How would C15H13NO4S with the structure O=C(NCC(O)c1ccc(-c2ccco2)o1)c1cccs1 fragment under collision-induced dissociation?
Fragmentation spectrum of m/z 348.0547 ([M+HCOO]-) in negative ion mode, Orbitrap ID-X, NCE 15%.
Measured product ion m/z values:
{"MZ": [44.9978, 168.0119, 302.0485], "intensity": [19, 23, 100], "label": ["", "C7H6NO2S-", "C15H12NO4S-"]}
